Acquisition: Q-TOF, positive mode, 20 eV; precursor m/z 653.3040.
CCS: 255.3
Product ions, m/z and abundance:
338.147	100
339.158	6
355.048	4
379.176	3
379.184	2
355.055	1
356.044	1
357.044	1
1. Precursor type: [2M+Na]+
2. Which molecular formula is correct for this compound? C17H21N3O3
3. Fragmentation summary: 338.147 C17H21N3NaO3+
